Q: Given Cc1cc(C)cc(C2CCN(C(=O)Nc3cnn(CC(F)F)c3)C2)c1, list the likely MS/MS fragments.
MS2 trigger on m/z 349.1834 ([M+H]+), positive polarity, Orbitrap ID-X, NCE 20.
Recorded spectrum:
minor: 148.0682 [C5H8F2N3+]
intermediate: 133.0649; 159.1169 [C12H15+]; 174.0476 [C6H6F2N3O+]; 202.1229 [C13H16NO+]
dominant: 176.1436 [C12H18N+]; 349.1835 [C18H23F2N4O+]
